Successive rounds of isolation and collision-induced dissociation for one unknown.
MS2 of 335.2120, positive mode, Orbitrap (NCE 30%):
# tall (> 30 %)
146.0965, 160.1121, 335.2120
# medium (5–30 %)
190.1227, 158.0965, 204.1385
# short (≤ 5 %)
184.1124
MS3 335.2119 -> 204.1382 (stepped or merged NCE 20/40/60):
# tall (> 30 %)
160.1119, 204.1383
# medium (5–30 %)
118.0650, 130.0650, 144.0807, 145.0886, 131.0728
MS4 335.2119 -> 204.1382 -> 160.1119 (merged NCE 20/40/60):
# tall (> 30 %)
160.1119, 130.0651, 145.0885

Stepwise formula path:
C22H27N2O+ -(C9H9N)-> C13H18NO+ -(C2H4O)-> C11H14N+
1. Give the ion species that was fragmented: [M+H]+
2. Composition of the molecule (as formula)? C22H26N2O
3. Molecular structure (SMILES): Cc1c(C)n(CC(O)CN2CCc3ccccc3C2)c2ccccc12
